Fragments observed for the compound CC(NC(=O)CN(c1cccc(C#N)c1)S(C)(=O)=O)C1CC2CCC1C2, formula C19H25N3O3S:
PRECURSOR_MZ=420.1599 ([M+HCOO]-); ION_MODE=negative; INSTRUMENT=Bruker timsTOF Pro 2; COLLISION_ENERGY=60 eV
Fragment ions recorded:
over 30% | 102.0347; 131.0642
5 to 30% | 78.9867; 129.0457; 131.0607; 157.0439; 296.1780; 296.1973
